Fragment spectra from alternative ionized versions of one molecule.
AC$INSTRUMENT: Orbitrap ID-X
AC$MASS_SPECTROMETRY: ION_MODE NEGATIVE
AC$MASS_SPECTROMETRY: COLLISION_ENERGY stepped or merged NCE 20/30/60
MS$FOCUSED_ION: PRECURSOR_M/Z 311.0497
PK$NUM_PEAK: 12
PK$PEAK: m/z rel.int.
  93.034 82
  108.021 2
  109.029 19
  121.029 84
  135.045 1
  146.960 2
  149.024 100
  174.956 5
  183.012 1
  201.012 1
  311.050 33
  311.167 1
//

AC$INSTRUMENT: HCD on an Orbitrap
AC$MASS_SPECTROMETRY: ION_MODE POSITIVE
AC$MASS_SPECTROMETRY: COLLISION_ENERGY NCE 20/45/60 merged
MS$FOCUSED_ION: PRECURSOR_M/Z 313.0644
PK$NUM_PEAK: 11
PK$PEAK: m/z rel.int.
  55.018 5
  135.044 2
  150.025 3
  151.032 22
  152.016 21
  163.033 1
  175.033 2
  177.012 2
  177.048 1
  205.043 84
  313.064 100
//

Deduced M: 312.0570 from 311.0497 as [M-H]-; 312.0571 from 313.0644 as [M+H]+.
{"formula": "C16H12N2O3S", "fragments": "from the [M+H]+ precursor, 205.043 C10H9N2OS+; 151.032 C7H7N2S+; 55.018 C3H3O+", "smiles": "s1cnc2ccc(NC(=O)C3COc4ccccc4O3)cc12"}
